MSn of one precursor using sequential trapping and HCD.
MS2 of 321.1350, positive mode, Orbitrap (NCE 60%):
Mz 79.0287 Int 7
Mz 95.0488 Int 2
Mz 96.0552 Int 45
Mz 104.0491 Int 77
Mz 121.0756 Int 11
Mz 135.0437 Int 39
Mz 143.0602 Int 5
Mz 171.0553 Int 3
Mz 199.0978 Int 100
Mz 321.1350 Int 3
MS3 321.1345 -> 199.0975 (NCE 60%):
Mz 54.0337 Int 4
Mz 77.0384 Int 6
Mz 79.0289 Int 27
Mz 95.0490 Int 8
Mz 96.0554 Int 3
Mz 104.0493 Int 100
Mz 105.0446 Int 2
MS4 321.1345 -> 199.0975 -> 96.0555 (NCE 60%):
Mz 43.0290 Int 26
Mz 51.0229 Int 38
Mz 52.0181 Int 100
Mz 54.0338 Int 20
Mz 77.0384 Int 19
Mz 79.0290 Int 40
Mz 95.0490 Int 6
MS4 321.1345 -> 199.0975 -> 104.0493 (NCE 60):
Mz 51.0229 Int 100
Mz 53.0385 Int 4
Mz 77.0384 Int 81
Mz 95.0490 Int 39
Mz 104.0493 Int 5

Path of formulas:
C18H17N4O2+ -(C7H6O2)-> C11H11N4+
1. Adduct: [M+H]+
2. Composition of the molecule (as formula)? C18H16N4O2
3. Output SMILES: Nc1nc(-c2ccccc2)nc(N)c1Cc1ccc2c(c1)OCO2
